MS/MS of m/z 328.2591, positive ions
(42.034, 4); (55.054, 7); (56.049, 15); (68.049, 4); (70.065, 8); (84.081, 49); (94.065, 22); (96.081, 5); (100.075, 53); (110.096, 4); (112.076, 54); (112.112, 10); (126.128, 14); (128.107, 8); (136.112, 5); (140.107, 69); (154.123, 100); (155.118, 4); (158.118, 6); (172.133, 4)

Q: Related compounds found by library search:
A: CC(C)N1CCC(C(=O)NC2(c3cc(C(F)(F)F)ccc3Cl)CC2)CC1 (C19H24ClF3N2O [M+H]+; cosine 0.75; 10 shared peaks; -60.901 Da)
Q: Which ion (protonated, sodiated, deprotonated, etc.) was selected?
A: [M+H]+
Q: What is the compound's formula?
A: C17H33N3O3
Q: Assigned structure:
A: CC(C)N1CCC(C(=O)NCC(C)(O)CN2CCOCC2)CC1
Q: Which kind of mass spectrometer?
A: Orbitrap ID-X
Q: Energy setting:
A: NCE 60%
